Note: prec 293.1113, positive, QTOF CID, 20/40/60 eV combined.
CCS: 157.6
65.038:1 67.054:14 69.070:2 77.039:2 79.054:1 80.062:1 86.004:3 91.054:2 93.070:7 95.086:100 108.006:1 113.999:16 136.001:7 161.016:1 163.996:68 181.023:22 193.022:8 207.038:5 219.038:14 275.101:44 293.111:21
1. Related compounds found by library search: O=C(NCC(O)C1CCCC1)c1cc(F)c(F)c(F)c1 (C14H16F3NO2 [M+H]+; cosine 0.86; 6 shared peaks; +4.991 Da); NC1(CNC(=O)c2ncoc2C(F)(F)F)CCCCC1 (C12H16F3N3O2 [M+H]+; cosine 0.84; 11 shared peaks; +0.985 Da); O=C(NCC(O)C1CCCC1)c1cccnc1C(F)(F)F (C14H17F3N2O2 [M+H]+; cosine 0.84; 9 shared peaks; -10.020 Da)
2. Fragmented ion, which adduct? [M+H]+
3. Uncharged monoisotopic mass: 292.1035
4. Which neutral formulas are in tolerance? C12H15F3N2O3 (+1.9 ppm), C9H16F4N2O4 (-2.0 ppm), C8H17N6O4P (-3.0 ppm), C7H16ClF3N6O (+4.8 ppm), C18H13FN2O (+9.7 ppm); 37 CHNOPSFCl formulas within 10 ppm
5. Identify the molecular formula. C12H15F3N2O3
6. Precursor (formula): C12H16F3N2O3+
7. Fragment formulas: 275.101 C12H14F3N2O2+, 163.996 C5HF3NO2+, 95.086 C7H11+
8. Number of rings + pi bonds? 5
9. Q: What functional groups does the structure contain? amide; trifluoromethyl
10. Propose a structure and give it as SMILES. C(F)(F)(F)c1ocnc1C(=O)NCC1CCC(C)(C)O1
